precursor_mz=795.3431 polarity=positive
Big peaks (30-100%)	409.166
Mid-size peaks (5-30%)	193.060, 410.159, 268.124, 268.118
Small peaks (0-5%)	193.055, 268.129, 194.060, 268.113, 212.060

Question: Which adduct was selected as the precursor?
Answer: [2M+Na]+
Question: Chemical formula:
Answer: C20H23FN4O3
Question: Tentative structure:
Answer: n1ccn(-c2cccc(F)c2)c1C1N(C(=O)CN2CCOCC2=O)CC1(C)C
Question: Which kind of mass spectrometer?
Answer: Bruker timsTOF Pro 2
Question: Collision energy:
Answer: 60 eV
Question: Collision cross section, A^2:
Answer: 273.4
